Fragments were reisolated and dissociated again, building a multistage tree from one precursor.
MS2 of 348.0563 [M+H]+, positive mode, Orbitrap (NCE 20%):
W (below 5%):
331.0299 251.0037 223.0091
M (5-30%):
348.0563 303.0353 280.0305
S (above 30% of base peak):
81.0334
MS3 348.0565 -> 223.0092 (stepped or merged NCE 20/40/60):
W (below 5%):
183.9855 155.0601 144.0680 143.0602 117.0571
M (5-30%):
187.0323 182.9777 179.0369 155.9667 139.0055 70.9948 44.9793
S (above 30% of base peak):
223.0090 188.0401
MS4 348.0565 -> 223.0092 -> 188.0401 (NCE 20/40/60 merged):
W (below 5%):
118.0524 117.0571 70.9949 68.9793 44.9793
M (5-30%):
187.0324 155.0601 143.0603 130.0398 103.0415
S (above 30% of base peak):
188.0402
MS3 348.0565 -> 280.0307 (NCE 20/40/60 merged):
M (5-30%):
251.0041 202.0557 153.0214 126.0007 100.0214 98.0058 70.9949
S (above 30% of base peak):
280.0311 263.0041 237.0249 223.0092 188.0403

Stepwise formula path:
C16H15ClN3O2S+ -(C6H7NO2)-> C10H8ClN2S+ -(Cl)-> C10H8N2S+
C16H15ClN3O2S+ -(C4H4O)-> C12H11ClN3OS+
Formula: C16H14ClN3O2S
Smiles: N(Cc1ccco1)C(=O)Cc1csc(Nc2cccc(Cl)c2)n1
